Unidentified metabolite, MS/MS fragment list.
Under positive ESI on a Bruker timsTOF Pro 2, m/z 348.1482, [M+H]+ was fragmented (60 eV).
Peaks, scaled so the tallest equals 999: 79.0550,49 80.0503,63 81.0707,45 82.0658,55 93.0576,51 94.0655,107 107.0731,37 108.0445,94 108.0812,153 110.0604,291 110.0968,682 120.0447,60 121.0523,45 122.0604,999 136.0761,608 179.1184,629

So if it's [M+H]+, the molecule itself is 348.1482 - 1.0073 = 347.1409 Da.
Mass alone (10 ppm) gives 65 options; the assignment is C18H22ClN3O2, error +2.5 ppm, RDBE 9.
Here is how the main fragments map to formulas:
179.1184 C10H15N2O+, loss of C8H8ClNO
136.0761 C8H10NO+, loss of C10H13ClN2O
122.0604 C7H8NO+, loss of C11H15ClN2O
110.0968 C7H12N+, loss of C11H11ClN2O2
110.0604 C6H8NO+, loss of C12H15ClN2O
Possible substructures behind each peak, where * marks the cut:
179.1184 *C(C)N1CCC(c2ncco2)CC1
136.0761 *CCC(CC*)c1ncco1
110.0968 *C1CCN(C(*)C)CC1
Final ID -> Cc1cc(Cl)ccc1NC(=O)C(C)N1CCC(c2ncco2)CC1 | C18H22ClN3O2
